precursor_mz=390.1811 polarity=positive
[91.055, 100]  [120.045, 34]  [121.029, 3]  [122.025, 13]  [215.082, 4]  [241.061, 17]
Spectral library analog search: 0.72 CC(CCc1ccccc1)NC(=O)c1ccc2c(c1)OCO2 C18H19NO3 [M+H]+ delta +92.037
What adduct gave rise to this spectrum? [M+H]+
Which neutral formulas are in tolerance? C23H23N3O3 (-0.3 ppm), C18H26F3N3OS (-2.7 ppm), C21H28NO4P (-4.6 ppm), C15H27F4N3O2S (-5.6 ppm), C14H28N7O2PS (-6.3 ppm); 91 CHNOPSFCl formulas within 10 ppm
Neutral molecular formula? C23H23N3O3
What's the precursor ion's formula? C23H24N3O3+
Can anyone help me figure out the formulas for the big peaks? 241.061 C13H9N2O3+; 215.082 C12H11N2O2+; 122.025 C6H4NO2+; 120.045 C7H6NO+; 91.055 C7H7+
Any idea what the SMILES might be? CCCC(NC(=O)c1ccc(NC(=O)c2ccc(=O)[nH]c2)cc1)c1ccccc1
Proposed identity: 6-oxo-N-{4-[(1-phenylbutyl)carbamoyl]phenyl}-1,6-dihydropyridine-3-carboxamide
MS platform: Bruker timsTOF Pro 2
Energy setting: 40 eV
Collision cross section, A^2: 208.1
